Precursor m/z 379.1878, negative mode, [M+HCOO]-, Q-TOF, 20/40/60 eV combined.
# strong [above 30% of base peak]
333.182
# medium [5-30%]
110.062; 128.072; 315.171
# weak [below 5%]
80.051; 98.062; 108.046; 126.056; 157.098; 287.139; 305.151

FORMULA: C18H26N2O4
NAME: 4-{[3-(2-ethoxyphenyl)propanamido]methyl}oxane-4-carboxamide
SMILES: C1COCCC1(CNC(=O)CCc1ccccc1OCC)C(N)=O
